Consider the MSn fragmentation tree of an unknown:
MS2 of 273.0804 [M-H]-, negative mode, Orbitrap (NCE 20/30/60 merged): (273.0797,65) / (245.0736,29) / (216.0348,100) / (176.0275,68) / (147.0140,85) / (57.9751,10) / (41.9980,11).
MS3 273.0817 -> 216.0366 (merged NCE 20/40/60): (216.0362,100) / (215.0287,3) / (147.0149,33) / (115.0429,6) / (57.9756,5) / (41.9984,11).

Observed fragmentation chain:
C13H13N4OS- -(C2H5N2)-> C11H8N2OS-
Question: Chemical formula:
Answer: C13H14N4OS
Question: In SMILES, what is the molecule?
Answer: O=C(Nc1snnc1-c1ccccc1)C1CCCN1
